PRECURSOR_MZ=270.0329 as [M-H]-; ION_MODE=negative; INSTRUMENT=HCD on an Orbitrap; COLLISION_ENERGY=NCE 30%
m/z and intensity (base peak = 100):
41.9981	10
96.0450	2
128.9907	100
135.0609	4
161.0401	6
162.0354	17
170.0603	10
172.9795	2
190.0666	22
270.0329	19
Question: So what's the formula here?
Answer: C12H11ClFNO3
Question: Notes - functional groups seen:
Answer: carboxylic acid; amide; benzene ring; pyrrolidine; aryl fluoride; aryl chloride
Question: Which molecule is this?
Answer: (2R)-1-(2-chloro-3-fluorobenzoyl)pyrrolidine-2-carboxylic acid
Question: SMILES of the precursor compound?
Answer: O=C(O)C1CCCN1C(=O)c1cccc(F)c1Cl
